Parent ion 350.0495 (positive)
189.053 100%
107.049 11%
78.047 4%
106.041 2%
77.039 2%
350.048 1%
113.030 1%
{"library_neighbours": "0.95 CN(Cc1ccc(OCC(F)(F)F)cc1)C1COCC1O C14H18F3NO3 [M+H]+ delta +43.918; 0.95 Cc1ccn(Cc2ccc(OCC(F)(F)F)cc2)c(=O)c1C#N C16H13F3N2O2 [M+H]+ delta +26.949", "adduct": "[M+H]+", "neutral_mass": "349.0418", "formula": "C14H14F3NO2S2", "fragments": "189.053 C9H8F3O+, 107.049 C7H7O+, 78.047 C6H6+", "smiles": "Cc1nc(CS(=O)Cc2ccc(OCC(F)(F)F)cc2)cs1", "instrument": "Bruker timsTOF Pro 2", "collision_energy": "stepped 20/40/60 eV", "ccs": "165.6"}
